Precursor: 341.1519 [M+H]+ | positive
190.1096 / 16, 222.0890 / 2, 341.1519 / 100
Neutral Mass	340.1457
Candidate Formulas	C10H25N6O3PS (-0.1 ppm), C9H19ClF2N10 (-1.3 ppm), C16H27ClF2OS (+2.1 ppm), C16H24N2O4S (-3.1 ppm), C14H18F2N6O2 (-3.8 ppm); 30 CHNOPSFCl formulas within 5 ppm
Formula	C16H24N2O4S
Groups	lactam; aniline nitrogen; sulfonamide; benzene ring
Smiles	CCN1C(=O)CCc2cc(NS(=O)(=O)CCOC(C)C)ccc21
Instrument	Orbitrap ID-X
Collision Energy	20% (normalized)
